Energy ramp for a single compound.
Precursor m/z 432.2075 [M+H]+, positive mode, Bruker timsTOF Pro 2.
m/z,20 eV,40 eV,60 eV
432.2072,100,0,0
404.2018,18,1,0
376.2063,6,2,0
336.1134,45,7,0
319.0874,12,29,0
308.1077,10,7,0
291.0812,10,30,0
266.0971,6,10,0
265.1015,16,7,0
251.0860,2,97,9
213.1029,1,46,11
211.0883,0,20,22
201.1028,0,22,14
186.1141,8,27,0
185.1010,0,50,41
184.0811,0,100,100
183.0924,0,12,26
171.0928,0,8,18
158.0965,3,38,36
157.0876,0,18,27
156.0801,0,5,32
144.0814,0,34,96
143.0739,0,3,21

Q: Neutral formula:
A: C21H29N5O3S
Q: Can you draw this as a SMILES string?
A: Cc1c(C(=O)NC2CCC(C)CC2)nnn1-c1cccc2c1CCN(S(C)(=O)=O)C2
